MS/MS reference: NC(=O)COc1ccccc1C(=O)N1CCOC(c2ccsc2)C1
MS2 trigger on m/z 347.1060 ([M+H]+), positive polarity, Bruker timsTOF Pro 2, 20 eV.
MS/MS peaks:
Mass       Int. %
72.045     3
121.028    30
150.055    37
152.052    6
165.066    5
166.070    3
170.064    48
178.050    100
196.043    8
204.066    4
215.053    6
221.092    22
260.074    7
329.095    17
347.107    68
